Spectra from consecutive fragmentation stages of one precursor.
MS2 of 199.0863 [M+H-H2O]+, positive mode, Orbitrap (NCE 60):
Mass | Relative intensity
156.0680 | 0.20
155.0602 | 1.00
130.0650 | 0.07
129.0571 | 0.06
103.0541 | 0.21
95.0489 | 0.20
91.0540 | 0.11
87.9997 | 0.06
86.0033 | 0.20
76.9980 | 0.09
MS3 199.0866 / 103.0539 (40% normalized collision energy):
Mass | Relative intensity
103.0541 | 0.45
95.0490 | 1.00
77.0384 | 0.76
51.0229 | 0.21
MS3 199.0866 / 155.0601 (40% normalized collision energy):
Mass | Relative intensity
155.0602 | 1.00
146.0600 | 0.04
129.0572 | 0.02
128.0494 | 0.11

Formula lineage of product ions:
C12H11N2O+, minus C2H4O gives C10H7N2+
- Which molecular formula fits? C12H12N2O2
- Elucidated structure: Cc1ccc(-n2nc(C(=O)O)cc2C)cc1
